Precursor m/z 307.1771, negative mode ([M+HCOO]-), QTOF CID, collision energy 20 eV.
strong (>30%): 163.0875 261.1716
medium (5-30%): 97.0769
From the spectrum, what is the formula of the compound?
C14H22N4O
Which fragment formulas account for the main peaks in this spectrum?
261.1716 C14H21N4O-, 97.0769 C5H9N2-
Calc. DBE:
6
Annotation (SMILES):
CCC(C)NC(N)=NCCNC(=O)c1ccccc1
